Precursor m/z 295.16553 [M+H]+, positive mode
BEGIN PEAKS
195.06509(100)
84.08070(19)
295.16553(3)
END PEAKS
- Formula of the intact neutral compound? C15H22N2O4
- Precursor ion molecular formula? C15H23N2O4+
- What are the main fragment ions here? 195.06509 C10H11O4+; 84.08070 C5H10N+
- So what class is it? Benzenoids > Phenol ethers > Anisoles
- Groups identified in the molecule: amide; methoxy; secondary amine; benzene ring; piperidine
- Annotation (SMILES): COc1cc(C(=O)NC2CCCNC2)cc(OC)c1OC
- Compound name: troxipide
- Instrument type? Orbitrap ID-X
- CE: 30% (normalized)
